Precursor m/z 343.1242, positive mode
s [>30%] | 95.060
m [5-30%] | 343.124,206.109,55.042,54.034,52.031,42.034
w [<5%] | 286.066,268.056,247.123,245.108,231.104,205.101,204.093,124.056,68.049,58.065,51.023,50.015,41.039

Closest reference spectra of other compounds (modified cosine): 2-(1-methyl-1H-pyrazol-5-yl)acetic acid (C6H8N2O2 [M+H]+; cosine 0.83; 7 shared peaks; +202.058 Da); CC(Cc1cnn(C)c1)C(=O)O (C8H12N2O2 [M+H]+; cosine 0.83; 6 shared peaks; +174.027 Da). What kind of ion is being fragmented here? [M+H]+. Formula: C14H19FN4O3S. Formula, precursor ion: C14H20FN4O3S+. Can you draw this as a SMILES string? CC(CO)NS(=O)(=O)c1cc(F)ccc1NCc1ccn(C)n1. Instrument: Orbitrap ID-X, MSn scans merged into one pseudo-MS2. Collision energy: stepped or merged NCE 15/20/30/40/60.
